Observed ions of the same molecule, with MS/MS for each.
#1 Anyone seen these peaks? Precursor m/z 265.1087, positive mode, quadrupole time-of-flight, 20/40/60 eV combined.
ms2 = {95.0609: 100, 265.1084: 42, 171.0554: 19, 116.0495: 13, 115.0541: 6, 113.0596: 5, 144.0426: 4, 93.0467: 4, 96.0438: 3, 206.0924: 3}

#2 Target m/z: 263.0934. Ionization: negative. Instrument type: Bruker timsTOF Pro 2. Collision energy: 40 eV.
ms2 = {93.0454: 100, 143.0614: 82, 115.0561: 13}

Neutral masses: 264.1014 from 265.1087 as [M+H]+, 264.1007 from 263.0934 as [M-H]-.
1. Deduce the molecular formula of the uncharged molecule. C15H12N4O
2. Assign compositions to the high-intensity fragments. from the [M-H]- precursor, 143.0614 C9H7N2-, 93.0454 C5H5N2-
3. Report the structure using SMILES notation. O=C(Nc1ccncc1)c1c[nH]nc1-c1ccccc1
